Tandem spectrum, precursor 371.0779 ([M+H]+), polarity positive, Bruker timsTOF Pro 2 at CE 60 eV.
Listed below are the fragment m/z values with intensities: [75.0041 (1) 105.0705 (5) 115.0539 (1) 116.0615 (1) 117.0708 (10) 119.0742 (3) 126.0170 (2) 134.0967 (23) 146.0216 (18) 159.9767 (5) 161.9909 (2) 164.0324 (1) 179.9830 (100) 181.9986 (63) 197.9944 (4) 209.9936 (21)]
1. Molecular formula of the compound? C17H14ClF3N2O2
2. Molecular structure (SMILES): O=C(Cn1cc(C(F)(F)F)cc(Cl)c1=O)N1CCc2ccccc2C1
